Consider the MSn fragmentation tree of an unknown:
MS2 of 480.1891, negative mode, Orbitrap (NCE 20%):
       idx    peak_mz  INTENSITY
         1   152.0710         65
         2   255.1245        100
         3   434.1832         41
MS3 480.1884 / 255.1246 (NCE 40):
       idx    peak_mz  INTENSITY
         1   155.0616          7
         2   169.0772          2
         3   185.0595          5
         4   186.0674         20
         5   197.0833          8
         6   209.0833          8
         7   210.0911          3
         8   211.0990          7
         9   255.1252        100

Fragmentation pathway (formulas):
C24H26N5O6-, minus C10H11NO5 gives C14H15N4O-
adduct: [M+HCOO]-
formula: C23H25N5O4
smiles: COc1cc(NC(=O)Nc2cccc(-c3ccc(N4CCOCC4)nn3)c2)cc(OC)c1
name: 3-(3,5-DIMETHOXYPHENYL)-1-{3-[6-(MORPHOLIN-4-YL)PYRIDAZIN-3-YL]PHENYL}UREA
